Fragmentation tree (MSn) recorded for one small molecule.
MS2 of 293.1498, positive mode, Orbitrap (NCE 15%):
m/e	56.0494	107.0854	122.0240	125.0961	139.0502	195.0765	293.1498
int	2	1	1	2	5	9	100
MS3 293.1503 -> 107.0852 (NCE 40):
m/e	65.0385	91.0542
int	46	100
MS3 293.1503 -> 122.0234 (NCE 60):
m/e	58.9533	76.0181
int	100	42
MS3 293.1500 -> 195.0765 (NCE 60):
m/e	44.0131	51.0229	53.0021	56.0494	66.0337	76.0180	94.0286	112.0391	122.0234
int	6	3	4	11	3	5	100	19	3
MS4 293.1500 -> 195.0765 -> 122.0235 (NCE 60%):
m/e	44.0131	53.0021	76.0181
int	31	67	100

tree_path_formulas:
C15H21N2O4+ -(C7H10N2O4)-> C8H11+
C15H21N2O4+ -(C9H17NO2)-> C6H4NO2+
C15H21N2O4+ -(C6H10O)-> C9H11N2O3+ -(C3H7NO)-> C6H4NO2+
Adduct	[M+H]+
Formula	C15H20N2O4
Smiles	O=C(NC1CCOC2(CCOCC2)C1)c1cncc(O)c1
